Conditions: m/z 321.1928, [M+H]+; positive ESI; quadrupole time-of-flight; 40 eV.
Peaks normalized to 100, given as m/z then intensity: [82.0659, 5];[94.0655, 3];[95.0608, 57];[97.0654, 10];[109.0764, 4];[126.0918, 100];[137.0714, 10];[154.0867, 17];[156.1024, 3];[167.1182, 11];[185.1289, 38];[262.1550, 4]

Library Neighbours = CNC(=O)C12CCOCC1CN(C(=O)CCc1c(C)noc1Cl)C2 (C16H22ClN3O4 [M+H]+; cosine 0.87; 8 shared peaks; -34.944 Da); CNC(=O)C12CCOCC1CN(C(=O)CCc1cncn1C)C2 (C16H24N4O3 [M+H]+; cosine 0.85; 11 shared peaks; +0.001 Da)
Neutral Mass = 320.1848
Candidate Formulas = C16H24N4O3 (+2.1 ppm), C14H21FN8 (-5.6 ppm), C15H28O7 (+6.3 ppm), C11H22F2N8O (-9.2 ppm); 19 CHNOPSFCl formulas within 10 ppm
Formula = C16H24N4O3
Fragments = 185.1289 C9H17N2O2+, 167.1182 C9H15N2O+, 154.0867 C8H12NO2+, 137.0714 C7H9N2O+, 126.0918 C7H12NO+, 97.0654 C6H9O+, 95.0608 C5H7N2+, 82.0659 C5H8N+
Smiles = CNC(=O)C12CCOCC1CN(C(=O)CCc1ccnn1C)C2
